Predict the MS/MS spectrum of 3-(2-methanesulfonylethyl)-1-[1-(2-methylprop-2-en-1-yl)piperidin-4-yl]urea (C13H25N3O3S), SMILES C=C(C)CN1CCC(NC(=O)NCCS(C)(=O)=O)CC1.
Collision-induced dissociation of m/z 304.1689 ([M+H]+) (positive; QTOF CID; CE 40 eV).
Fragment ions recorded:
strong (>30%): 181.1339 138.1282
medium (5-30%): 136.1123 125.0714 124.0430 110.0967 84.0806 82.0649
weak (<5%): 155.1550 123.1047 108.0809 107.0155 70.0652
